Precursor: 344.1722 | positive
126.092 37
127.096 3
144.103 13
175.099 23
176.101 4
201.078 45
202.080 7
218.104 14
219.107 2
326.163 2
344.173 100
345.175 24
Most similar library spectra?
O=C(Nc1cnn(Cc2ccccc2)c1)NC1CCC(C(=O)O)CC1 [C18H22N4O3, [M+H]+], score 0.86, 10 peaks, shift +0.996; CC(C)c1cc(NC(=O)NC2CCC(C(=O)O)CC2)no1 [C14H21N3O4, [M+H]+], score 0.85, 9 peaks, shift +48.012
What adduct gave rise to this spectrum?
[M+H]+
Formulas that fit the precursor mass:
C17H21N5O3 (+1.4 ppm), C17H29NO2S2 (+2.8 ppm), C11H22N9O2P (+4.4 ppm), C12H27FN3O5P (-6.7 ppm); 43 CHNOPSFCl formulas within 10 ppm
Which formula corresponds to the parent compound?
C17H21N5O3
Fragment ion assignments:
218.104 C10H12N5O+, 201.078 C10H9N4O+, 175.099 C9H11N4+, 144.103 C7H14NO2+, 126.092 C7H12NO+
What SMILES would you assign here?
C(=O)(Nc1cnn(Cc2cccnc2)c1)NC1CCC(C(=O)O)CC1
Instrument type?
Bruker timsTOF Pro 2
CE:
20 eV
CCS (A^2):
178.5
